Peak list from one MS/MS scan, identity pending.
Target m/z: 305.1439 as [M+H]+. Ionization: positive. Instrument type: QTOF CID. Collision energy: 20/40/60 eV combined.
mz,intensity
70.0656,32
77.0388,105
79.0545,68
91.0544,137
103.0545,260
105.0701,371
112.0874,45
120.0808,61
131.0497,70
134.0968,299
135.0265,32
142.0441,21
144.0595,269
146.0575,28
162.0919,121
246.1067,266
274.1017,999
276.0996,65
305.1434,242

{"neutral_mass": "304.1358", "fragments": "274.1017 C14H16N3OS+, 246.1067 C13H16N3S+, 144.0595 C5H10N3S+, 134.0968 C9H12N+, 105.0701 C8H9+", "neutral_losses": "CH5N (methylamine) to 274.1017", "diagnostic_ions": "91.0544 = benzyl/tropylium, 77.0388 = phenyl", "formula": "C15H20N4OS", "rdbe": "8", "groups": "amide, thioether, benzene ring", "smiles": "CCc1nnc(SC(Cc2ccccc2)C(=O)NC)n1C"}
